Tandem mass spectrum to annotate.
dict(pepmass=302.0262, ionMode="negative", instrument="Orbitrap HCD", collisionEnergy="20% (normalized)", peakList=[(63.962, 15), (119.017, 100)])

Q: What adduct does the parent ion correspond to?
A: [M-H]-
Q: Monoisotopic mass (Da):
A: 303.0332
Q: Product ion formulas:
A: 119.017 C4H7O2S-, 63.962 O2S-
Q: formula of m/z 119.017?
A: C4H7O2S-
Q: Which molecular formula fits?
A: C12H14ClNO4S
Q: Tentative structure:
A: C(=O)(O)C(NS(=O)(=O)CC1CC1)c1ccc(Cl)cc1
